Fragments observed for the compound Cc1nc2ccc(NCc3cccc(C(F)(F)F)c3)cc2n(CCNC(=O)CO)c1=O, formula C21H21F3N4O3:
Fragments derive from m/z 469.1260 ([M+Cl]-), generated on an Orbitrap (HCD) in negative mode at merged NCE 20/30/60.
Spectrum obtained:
173.059:79.8; 332.100:64.7; 433.147:96.5 C21H20F3N4O3-; 469.124:100.0.
